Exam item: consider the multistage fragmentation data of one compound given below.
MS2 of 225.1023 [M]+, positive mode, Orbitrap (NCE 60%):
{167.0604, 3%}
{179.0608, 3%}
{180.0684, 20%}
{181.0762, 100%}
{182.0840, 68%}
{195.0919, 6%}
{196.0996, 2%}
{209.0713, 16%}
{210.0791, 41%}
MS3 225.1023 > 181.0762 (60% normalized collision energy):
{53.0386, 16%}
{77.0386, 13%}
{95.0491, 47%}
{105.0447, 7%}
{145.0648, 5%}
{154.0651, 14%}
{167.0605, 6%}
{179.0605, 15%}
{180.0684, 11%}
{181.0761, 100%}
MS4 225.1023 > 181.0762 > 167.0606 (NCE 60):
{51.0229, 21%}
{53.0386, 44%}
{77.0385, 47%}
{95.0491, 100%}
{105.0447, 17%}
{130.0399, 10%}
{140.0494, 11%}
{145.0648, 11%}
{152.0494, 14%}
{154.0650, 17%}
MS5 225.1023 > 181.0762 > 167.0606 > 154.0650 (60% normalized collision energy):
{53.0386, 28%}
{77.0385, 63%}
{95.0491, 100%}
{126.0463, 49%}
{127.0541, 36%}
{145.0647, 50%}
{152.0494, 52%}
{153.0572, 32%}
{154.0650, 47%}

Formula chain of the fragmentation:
C14H13N2O+ -(C2H4O)-> C12H9N2+ -(CH2)-> C11H7N2+
Proposed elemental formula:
C14H13N2O+
Based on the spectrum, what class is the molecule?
Diazanaphthalenes / Benzodiazines
Give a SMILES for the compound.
COc1cccc2c1nc1ccccc1[n+]2C
Any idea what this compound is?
1-methoxy-5-methylphenazin-5-ium
